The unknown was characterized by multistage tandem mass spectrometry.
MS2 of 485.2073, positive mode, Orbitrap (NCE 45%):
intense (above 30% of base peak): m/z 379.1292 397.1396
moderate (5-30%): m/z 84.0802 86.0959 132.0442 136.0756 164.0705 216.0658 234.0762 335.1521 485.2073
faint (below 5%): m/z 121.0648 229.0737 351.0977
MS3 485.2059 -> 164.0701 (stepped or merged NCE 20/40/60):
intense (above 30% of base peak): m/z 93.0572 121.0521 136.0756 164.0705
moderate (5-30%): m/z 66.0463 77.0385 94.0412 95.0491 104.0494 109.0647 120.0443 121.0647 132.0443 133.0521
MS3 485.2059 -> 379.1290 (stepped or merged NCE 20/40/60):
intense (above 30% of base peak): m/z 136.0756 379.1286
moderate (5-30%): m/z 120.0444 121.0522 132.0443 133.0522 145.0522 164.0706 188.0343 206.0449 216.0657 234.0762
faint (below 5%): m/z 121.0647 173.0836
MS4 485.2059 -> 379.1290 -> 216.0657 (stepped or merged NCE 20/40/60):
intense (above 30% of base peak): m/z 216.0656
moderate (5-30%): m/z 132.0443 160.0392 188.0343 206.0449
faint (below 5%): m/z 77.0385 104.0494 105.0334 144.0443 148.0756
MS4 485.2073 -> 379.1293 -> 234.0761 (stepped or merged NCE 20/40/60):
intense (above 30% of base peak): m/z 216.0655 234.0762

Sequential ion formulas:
C29H29N2O5+ -(C20H19NO3)-> C9H10NO2+
C29H29N2O5+ -(C8H10)-> C21H19N2O5+ -(C9H9NO2)-> C12H10NO3+
What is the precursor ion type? [M+H]+. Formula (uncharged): C29H28N2O5. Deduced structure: c1c(OCC)ccc2c1c(=O)c(C(=O)c1ccc(CC)cc1)cn2CC(=O)Nc1ccccc1OC.
